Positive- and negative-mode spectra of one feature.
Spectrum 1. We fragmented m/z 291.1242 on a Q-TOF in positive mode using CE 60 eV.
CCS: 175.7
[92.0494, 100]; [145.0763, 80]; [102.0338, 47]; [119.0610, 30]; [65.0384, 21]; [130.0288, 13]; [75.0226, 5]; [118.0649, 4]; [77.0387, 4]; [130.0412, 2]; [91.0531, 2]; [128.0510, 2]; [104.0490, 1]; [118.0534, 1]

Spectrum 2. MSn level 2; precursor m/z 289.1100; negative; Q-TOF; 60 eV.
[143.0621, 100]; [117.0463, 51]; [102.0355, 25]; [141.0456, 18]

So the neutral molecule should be 290.1169 from 291.1242 as [M+H]+; 290.1173 from 289.1100 as [M-H]-.
Composition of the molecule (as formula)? C17H14N4O. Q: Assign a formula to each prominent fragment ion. from the [M+H]+ precursor, 145.0763 C9H9N2+; 130.0288 C8H4NO+; 119.0610 C7H7N2+; 102.0338 C7H4N+; 92.0494 C6H6N+. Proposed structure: CC(NC(=O)c1ccc(C#N)cc1)c1nc2ccccc2[nH]1.
